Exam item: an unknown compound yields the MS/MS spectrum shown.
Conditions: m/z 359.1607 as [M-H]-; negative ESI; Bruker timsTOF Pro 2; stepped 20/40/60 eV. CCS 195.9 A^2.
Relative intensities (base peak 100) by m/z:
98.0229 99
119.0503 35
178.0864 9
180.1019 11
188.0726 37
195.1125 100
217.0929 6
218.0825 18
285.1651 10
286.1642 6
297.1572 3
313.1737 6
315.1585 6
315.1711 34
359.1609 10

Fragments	315.1711 C18H23N2O3-; 195.1125 C10H15N2O2-; 188.0726 C11H10NO2-; 119.0503 C8H7O-; 98.0229 C4H4NO2-
Neutral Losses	CO2 (carbon dioxide) to 315.1711
Formula	C19H24N2O5
Smiles	COc1ccc(CNC(=O)C2CC(=O)N(C3CCCC3)C2)cc1C(=O)O
